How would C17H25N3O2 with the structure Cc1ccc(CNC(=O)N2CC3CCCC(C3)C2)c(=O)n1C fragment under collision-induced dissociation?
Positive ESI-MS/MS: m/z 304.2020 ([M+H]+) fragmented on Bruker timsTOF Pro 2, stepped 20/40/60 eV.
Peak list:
106.0661 (3, C7H8N+), 107.0750 (3, C7H9N+), 108.0816 (10, C7H10N+), 109.1020 (3, C8H13+), 124.0765 (2, C7H10NO+), 126.1286 (20, C8H16N+), 136.0768 (100, C8H10NO+), 169.1346 (2, C9H17N2O+), 179.0823 (14, C9H11N2O2+), 304.2021 (24, C17H26N3O2+)
